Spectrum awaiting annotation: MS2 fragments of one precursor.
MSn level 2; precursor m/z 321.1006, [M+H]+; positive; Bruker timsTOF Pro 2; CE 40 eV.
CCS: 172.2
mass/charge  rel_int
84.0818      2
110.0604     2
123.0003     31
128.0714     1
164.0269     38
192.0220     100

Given [M+H]+, one obtains M = 321.1006 - 1.0073 = 320.0933 Da.
Within 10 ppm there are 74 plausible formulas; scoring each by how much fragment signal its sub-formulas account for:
C11H14F2N4O5 +0.3 ppm, 100%
C16H17ClN2O3 +1.7 ppm, 100%
C15H17N2O4P +2.3 ppm, 100%
Both C16H17ClN2O3 and C11H14F2N4O5 annotate the same product ions, yet the formula is C16H17ClN2O3 (+1.7 ppm, RDBE 9).
With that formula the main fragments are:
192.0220 C10H7ClNO+, loss of C6H11NO2
164.0269 C9H7ClN+, loss of C7H11NO3
Matched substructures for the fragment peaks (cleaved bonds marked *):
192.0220 *C(=O)c1c(Cl)c2ccccc2n1C
164.0269 *c1c(Cl)c2ccccc2n1C
Match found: C16H17ClN2O3 / Cn1c(C(=O)N2CCC(C(=O)O)CC2)c(Cl)c2ccccc21
Remember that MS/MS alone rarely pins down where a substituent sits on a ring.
